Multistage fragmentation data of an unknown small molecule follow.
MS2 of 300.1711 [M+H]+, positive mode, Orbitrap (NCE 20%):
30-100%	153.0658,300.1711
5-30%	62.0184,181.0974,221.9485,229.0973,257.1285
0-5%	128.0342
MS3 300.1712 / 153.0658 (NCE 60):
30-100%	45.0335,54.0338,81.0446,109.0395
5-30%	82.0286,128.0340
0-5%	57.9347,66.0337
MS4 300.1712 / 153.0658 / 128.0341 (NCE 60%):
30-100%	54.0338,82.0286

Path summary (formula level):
C17H22N3O2+, minus C10H13N gives C7H9N2O2+
State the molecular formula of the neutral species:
C17H21N3O2
Structure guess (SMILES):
CCC1CN(c2ccccc2)CCN1C(=O)c1coc(C)n1
